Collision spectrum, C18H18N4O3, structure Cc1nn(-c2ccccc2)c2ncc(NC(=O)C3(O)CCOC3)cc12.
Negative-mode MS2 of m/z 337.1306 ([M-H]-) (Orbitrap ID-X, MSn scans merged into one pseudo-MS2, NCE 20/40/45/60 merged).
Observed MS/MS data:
208.075 100 C12H8N4-
154.054 70
223.098 49 C13H11N4-
337.130 36 C18H17N4O3-
181.065 32
180.057 18
155.061 9
207.068 9 C12H7N4-
